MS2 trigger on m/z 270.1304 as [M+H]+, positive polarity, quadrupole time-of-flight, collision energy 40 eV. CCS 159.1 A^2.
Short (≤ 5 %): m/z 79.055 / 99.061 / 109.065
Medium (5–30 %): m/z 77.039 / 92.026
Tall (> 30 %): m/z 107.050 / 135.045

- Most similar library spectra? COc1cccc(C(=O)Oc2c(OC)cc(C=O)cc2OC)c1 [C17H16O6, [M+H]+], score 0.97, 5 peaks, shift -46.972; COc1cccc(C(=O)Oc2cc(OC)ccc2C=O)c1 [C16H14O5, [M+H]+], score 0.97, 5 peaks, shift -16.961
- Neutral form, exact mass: 269.1227
- Formulas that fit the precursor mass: C7H17F2N7S (-1.1 ppm), C14H17F2NO2 (+1.4 ppm), C10H24NO3PS (+6.2 ppm), C9H20FN3O3S (+8.1 ppm); 17 CHNOPSFCl formulas within 10 ppm
- Neutral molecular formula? C14H17F2NO2
- Exercise: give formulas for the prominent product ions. 135.045 C8H7O2+; 99.061 C6H8F+; 92.026 C6H4O+; 79.055 C6H7+; 77.039 C6H5+
- Which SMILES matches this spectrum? COc1cccc(C(=O)NCC2CCCC2(F)F)c1
- Common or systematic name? N-[(2,2-difluorocyclopentyl)methyl]-3-methoxybenzamide
